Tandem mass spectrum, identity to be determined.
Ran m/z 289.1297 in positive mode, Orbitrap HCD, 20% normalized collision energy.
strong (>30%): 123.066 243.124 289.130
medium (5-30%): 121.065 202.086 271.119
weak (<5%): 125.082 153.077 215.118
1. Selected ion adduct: [M+H]+
2. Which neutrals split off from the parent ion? H2O (water) to 271.119
3. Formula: C14H16N4O3
4. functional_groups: amide; alcohol; methoxy; benzene ring
5. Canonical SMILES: COc1cccc(C(O)C(=O)N2CCn3cnnc3C2)c1
